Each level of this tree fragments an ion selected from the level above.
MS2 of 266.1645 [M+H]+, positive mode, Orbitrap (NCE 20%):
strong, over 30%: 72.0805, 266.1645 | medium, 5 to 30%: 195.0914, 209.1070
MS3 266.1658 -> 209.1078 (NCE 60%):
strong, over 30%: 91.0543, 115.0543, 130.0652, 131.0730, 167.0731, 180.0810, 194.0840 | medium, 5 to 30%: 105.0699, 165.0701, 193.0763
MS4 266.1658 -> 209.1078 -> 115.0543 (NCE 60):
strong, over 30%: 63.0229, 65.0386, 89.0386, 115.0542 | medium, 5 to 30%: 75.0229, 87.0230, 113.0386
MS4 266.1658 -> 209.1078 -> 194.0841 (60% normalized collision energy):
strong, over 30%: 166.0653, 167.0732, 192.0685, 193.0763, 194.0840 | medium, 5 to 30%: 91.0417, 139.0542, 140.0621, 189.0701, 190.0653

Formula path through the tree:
C17H20N3+ -(C3H7N)-> C14H13N2+ -(C5H6N2)-> C9H7+
C17H20N3+ -(C3H7N)-> C14H13N2+ -(CH3)-> C13H10N2+
1. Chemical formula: C17H19N3
2. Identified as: mirtazapine
3. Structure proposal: CN1CCN2c3ncccc3Cc3ccccc3C2C1
